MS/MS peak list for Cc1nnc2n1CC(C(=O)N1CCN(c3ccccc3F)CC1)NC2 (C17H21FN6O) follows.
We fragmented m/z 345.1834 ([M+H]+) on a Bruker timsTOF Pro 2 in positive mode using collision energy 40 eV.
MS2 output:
LARGE, above 30% of base peak: [137.083 / 181.114 [C10H14FN2+]]
MEDIUM, 5-30%: [96.057 / 138.072 [C8H9FN+] / 178.092 [C10H11FN2+] / 179.099 [C10H12FN2+] / 207.094 [C11H12FN2O+] / 262.136 [C14H17FN3O+]]
